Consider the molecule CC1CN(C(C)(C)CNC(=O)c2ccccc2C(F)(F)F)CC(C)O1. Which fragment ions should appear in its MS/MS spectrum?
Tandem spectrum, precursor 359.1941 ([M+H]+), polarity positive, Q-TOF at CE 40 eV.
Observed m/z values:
S, >30%: 173.0214 [C8H4F3O+]
M, 5-30%: 244.0945 [C12H13F3NO+]	224.0886 [C12H12F2NO+]	116.1075 [C6H14NO+]
W, <5%: 150.0355 [C8H5FNO+]	145.0265 [C7H4F3+]	98.0968 [C6H12N+]
Ion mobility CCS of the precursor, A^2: 178.8
